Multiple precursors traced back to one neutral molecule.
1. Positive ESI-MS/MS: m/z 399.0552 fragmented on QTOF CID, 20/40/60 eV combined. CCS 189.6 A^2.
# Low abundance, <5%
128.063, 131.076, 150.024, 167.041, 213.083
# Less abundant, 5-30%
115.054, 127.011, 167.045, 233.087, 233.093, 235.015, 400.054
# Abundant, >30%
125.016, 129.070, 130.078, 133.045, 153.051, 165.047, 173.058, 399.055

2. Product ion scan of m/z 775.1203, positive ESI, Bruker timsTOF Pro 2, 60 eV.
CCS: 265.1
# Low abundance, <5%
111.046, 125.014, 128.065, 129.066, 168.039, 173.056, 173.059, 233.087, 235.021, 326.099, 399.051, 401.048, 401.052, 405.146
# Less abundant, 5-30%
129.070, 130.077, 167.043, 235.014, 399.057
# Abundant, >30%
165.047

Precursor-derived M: 376.0660 from 399.0552 as [M+Na]+, 376.0655 from 775.1203 as [2M+Na]+.
{"formula": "C18H17ClN2O3S", "fragments": "from the [2M+Na]+ precursor, 165.047 C10H10Cl+, 130.077 C10H10+, 129.070 C10H9+", "smiles": "O=S(=O)(Cc1noc2ccccc12)NC(c1ccc(Cl)cc1)C1CC1"}
